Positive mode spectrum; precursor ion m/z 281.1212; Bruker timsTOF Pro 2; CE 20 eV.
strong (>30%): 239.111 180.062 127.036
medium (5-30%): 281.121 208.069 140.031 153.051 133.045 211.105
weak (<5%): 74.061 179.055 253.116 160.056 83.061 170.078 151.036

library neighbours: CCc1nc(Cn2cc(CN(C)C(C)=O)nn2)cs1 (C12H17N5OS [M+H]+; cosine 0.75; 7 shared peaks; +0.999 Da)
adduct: [M+H]+
candidate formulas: C5H16ClF3N8 (+0.2 ppm), C13H14F2N4O (+1.3 ppm), C15H20O3S (+2.2 ppm), C8H17FN6O2S (+7.7 ppm); 21 CHNOPSFCl formulas within 10 ppm
formula: C13H14F2N4O
smiles: CC(=O)N(C)Cc1cn(Cc2ccc(F)cc2F)nn1
name: N-({1-[(2,4-difluorophenyl)methyl]-1H-1,2,3-triazol-4-yl}methyl)-N-methylacetamide
